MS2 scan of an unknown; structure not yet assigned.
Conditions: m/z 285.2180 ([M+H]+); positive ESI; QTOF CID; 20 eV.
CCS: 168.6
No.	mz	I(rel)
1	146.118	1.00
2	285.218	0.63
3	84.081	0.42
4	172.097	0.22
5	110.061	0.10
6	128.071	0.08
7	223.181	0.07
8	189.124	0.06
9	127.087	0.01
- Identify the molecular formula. C15H28N2O3
- Deduced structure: O=C(NC1CCCCCC1)N1CCC(OCCO)CC1
